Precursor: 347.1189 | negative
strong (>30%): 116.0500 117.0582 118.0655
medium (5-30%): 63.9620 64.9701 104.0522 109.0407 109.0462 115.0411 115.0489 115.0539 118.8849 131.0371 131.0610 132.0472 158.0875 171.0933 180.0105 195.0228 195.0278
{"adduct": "[M-H]-", "neutral_mass": "348.1256", "candidate_formulas": "C16H20N4O3S (+1.6 ppm), C18H21ClF4 (-1.8 ppm), C21H17FN2O2 (-3.5 ppm), C21H20N2OS (-9.9 ppm); 87 CHNOPSFCl formulas within 10 ppm", "formula": "C16H20N4O3S", "precursor_ion": "C16H19N4O3S-", "fragments": "117.0582 C8H7N-, 109.0407 C5H5N2O-, 63.9620 O2S-", "rdbe": "9", "groups": "aniline nitrogen, sulfonamide, benzene ring", "smiles": "Cc1c(NCc2noc(C3CC3)n2)cccc1S(=O)(=O)NC1CC1", "instrument": "Bruker timsTOF Pro 2", "collision_energy": "60 eV", "ccs": "180.9"}
